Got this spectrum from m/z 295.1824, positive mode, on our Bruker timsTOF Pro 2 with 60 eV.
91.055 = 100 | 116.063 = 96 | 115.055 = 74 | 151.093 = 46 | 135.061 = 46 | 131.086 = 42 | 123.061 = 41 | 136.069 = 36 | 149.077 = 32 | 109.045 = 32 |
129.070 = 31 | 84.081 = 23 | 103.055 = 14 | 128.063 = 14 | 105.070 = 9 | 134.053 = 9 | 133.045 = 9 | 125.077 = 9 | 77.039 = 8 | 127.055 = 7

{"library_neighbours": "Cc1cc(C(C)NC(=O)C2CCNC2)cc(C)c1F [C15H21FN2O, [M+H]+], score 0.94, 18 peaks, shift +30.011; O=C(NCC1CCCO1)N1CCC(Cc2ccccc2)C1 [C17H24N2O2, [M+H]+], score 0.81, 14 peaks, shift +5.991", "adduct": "[M+H]+", "neutral_mass": "294.1744", "formula": "C16H23FN2O2", "precursor_ion": "C16H24FN2O2+", "fragments": "151.093 C10H12F+, 135.061 C9H8F+, 123.061 C8H8F+, 115.055 C9H7+, 91.055 C7H7+", "smiles": "Cc1cc(C(C)NC(=O)N2CCCC(O)C2)cc(C)c1F"}
